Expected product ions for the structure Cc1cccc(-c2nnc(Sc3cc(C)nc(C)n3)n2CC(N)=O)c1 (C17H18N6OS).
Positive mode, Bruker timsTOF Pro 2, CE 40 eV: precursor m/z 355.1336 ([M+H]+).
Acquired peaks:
data <- data.frame(mz = c(66.0342, 71.9906, 107.0606, 134.0714, 145.0765, 153.0483, 158.0720, 165.0483, 175.0330, 187.0982, 193.0551, 199.0990, 204.0589, 239.1294, 251.1287, 264.1248, 298.1117, 310.1122, 312.1108, 338.1070),
  rel = c(11, 17, 100, 6, 12, 7, 7, 7, 18, 10, 8, 7, 8, 21, 22, 53, 26, 68, 6, 12))
Collision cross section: 186.8
